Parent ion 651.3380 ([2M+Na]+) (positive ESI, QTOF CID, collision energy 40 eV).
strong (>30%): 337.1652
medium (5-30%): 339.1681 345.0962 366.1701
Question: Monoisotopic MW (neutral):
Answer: 314.1743
Question: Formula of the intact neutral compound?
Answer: C17H22N4O2
